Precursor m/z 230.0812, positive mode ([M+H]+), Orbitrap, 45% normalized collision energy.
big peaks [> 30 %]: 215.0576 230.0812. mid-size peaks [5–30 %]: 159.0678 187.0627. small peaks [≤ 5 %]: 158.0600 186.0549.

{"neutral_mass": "229.0739", "formula": "C13H11NO3", "rdbe": "9", "groups": "methoxy, benzene ring, pyridine, furan", "smiles": "COc1ccc2c(OC)c3ccoc3nc2c1", "name": "Evolitrine", "main_family": "Rutaceae"}
